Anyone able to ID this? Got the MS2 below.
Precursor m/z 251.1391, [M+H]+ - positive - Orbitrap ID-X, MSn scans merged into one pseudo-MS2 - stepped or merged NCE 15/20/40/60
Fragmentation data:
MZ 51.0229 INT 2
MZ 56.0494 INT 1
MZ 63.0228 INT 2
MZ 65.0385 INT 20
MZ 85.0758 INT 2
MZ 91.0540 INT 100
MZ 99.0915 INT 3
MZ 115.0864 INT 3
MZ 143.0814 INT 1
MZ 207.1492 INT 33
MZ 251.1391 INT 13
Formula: C13H18N2O3
Groups: alcohol; secondary amine; carbamate; benzene ring; piperazine
Name: Benzyl 2-(hydroxymethyl)piperazine-1-carboxylate
Smiles: c1cccc(COC(=O)N2CCNCC2CO)c1
